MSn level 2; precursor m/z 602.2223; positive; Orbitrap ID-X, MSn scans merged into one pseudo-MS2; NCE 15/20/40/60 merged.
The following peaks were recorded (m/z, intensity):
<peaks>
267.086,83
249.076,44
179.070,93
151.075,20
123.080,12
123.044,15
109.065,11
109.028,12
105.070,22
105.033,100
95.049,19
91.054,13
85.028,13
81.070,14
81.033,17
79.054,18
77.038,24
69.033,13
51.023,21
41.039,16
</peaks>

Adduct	[M+NH4]+
Formula	C30H32O12
Fragments	267.086 C13H15O6+, 249.076 C13H13O5+, 179.070 C10H11O3+, 151.075 C9H11O2+, 105.070 C8H9+, 105.033 C7H5O+, 77.038 C6H5+, 51.023 C4H3+
Diagnostic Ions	105.033 = benzoyl; 77.038 = phenyl
Class	Lipids and lipid-like molecules > Prenol lipids > Terpene glycosides
Smiles	CC12CC3(O)OC(O1)C1(COC(=O)c4ccccc4)C3CC21OC1OC(COC(=O)c2ccccc2)C(O)C(O)C1O
Name	Benzoylpaeoniflorin
Main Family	Paeoniaceae
